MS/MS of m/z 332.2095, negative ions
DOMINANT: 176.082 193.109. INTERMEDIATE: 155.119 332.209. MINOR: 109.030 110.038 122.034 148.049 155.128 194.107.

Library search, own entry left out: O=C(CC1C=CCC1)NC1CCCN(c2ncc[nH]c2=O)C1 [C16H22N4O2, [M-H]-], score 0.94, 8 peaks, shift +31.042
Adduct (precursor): [M-H]-
MONOISOTOPIC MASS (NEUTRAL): 333.2165
Provide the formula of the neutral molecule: C17H27N5O2
Contained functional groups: amide; tertiary amine; piperidine
Q: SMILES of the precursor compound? CC1CCN(CC(=O)NC2CCCN(c3ncc[nH]c3=O)C2)CC1
Name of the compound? 2-(4-methylpiperidin-1-yl)-N-[1-(3-oxo-3,4-dihydropyrazin-2-yl)piperidin-3-yl]acetamide
Which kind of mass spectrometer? Bruker timsTOF Pro 2
CE: 40 eV
CCS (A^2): 178.4
